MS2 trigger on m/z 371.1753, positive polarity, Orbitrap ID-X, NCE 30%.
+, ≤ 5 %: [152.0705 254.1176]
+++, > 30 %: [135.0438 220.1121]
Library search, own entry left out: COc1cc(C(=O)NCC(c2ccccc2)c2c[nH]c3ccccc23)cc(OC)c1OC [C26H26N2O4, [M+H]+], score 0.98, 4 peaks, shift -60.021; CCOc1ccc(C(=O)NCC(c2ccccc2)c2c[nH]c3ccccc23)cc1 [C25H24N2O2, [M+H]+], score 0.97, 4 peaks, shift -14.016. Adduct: [M+H]+. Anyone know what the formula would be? C24H22N2O2. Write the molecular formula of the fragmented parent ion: C24H23N2O2+. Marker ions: 135.0438 = methylenedioxybenzyl or methoxybenzoyl. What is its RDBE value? 15. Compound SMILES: COc1ccccc1C(=O)NCC(c1ccccc1)c1c[nH]c2ccccc12.
